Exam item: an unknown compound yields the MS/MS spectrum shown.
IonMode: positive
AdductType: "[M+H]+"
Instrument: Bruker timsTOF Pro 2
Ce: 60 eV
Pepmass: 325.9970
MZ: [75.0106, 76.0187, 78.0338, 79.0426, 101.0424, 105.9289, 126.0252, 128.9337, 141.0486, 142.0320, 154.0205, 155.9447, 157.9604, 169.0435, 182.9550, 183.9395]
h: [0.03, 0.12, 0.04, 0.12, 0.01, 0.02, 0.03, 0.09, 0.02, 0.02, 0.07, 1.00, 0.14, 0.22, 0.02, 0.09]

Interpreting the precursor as [M+H]+ gives M = 325.9970 - 1.0073, i.e. 324.9897 Da.
Allowing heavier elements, C12H12BrN3OS fits at +3.9 ppm (RDBE 8).
Assigned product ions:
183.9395 C6H3BrNO+, loss of C6H10N2S
169.0435 C7H9N2OS+, loss of C5H4BrN
157.9604 C5H5BrN+, loss of C7H8N2OS
155.9447 C5H3BrN+, loss of C7H10N2OS
154.0205 C6H6N2OS+, loss of C6H7BrN
126.0252 C5H6N2S+, loss of C7H7BrNO
79.0426 C5H5N+, loss of C7H8BrN2OS
78.0338 C5H4N+, loss of C7H9BrN2OS
76.0187 C5H2N+, loss of C7H11BrN2OS
Candidate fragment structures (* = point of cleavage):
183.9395 *C(=O)c1cncc(Br)c1
169.0435 *C(=O)Nc1nc(CC)c(C)s1
157.9604 *c1cncc(Br)c1
155.9447 *c1cncc(Br)c1
This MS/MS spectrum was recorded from CCc1nc(NC(=O)c2cncc(Br)c2)sc1C, which has the formula C12H12BrN3OS.
